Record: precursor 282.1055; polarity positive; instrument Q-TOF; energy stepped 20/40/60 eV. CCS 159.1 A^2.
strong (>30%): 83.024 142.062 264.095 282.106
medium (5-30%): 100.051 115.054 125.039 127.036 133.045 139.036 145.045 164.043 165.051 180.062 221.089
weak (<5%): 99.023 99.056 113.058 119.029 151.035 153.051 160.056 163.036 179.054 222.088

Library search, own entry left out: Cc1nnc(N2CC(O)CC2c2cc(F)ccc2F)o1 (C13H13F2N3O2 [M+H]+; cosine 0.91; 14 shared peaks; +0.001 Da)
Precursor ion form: [M+H]+
From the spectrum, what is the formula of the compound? C13H13F2N3O2
SMILES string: Cc1nnc(N2CC(O)CC2c2ccc(F)c(F)c2)o1
